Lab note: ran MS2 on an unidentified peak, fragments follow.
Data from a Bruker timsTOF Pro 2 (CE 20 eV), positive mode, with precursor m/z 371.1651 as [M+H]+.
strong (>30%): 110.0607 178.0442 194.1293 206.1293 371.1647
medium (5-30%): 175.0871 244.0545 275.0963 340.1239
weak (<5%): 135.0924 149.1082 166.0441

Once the [M+H]+ adduct is accounted for, M = 371.1651 - 1.0073 = 370.1578 Da.
Accurate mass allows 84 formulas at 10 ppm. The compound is C18H22N6OS (+0.7 ppm, 11 rings plus double bonds).
Taking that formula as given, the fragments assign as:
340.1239 C17H18N5OS+, loss of methylamine (CH5N)
275.0963 C13H15N4OS+, loss of C5H8N2
244.0545 C12H10N3OS+, loss of C6H13N3
206.1293 C11H16N3O+, loss of C7H7N3S
194.1293 C10H16N3O+, loss of C8H7N3S
178.0442 C8H8N3S+, loss of C10H15N3O
110.0607 C6H8NO+, loss of C12H15N5S
Matched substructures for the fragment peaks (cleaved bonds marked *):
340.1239 *C(=O)CC(CNc1ncnc2sc(C)cc12)C(*)c1cnn(C)c1C
275.0963 *C1C(CNc2ncnc3sc(C)cc23)CC(=O)N1C
206.1293 *CC1CC(=O)N(C)C1c1cnn(C)c1C
194.1293 *C1CC(=O)N(C)C1c1cnn(C)c1C
Formula C18H22N6OS - structure Cc1cc2c(NCC3CC(=O)N(C)C3c3cnn(C)c3C)ncnc2s1.
